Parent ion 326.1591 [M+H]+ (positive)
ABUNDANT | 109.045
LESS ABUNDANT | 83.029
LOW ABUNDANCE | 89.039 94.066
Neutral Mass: 325.1512
Candidate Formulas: C17H24FNO2S (+2.0 ppm), C9H20FN7O5 (+2.5 ppm), C14H23ClF3N3 (-4.4 ppm), C13H24FNO7 (-5.7 ppm), C17H19N5O2 (-6.3 ppm); 30 CHNOPSFCl formulas within 10 ppm
Formula: C17H24FNO2S
Diagnostic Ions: 109.045 = fluorobenzyl
Smiles: CC(C(=O)NCC1CCCCC1)S(=O)Cc1ccc(F)cc1
Name: N-(cyclohexylmethyl)-2-[(4-fluorophenyl)methanesulfinyl]propanamide
Instrument: Bruker timsTOF Pro 2
Collision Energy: 60 eV
Ccs: 176.8
